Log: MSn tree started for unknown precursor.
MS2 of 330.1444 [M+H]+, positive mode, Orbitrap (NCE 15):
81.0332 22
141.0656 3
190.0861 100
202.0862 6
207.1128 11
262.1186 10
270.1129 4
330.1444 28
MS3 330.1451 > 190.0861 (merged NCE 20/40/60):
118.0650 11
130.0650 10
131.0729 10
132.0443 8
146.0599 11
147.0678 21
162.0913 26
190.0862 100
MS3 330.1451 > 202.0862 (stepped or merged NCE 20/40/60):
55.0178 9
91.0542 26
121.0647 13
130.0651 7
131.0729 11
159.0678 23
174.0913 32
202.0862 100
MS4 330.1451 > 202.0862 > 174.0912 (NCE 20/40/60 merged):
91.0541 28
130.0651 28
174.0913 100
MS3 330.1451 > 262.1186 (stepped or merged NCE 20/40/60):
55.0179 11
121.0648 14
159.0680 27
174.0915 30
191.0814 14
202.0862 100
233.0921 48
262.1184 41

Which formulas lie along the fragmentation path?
C17H20N3O4+ -(C6H8N2O2)-> C11H12NO2+
C17H20N3O4+ -(C4H4O)-> C13H16N3O3+
Question: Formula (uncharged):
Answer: C17H19N3O4
Question: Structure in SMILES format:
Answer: COc1cccc(N2CC(NC(=O)NCc3ccco3)CC2=O)c1
